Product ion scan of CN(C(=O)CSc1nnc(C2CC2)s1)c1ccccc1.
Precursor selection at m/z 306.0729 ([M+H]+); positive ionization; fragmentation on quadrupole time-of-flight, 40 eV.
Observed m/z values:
30-100%: 95.061 120.081 [C8H10N+] 123.056 146.060 [C9H8NO+] 199.000 [C7H7N2OS2+]
5-30%: 68.050 69.034 91.055 [C7H7+] 118.065 [C8H8N+] 127.033 [C5H7N2S+] 148.076 [C9H10NO+]
